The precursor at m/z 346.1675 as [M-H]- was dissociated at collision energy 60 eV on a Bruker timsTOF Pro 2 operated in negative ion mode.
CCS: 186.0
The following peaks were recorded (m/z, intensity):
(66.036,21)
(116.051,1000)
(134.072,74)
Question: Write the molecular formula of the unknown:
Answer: C20H21N5O
Question: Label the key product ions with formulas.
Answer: 134.072 C7H8N3-
Question: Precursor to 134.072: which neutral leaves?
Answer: C13H12N2O
Question: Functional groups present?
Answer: benzene ring; pyrazole; pyrimidine
Question: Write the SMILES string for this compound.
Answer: c1ccc(-n2nccc2C2OCCC2Nc2ccnc(C3CC3)n2)cc1
Question: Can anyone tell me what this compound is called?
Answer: rac-2-cyclopropyl-N-[(2R,3R)-2-(1-phenyl-1H-pyrazol-5-yl)oxolan-3-yl]pyrimidin-4-amine
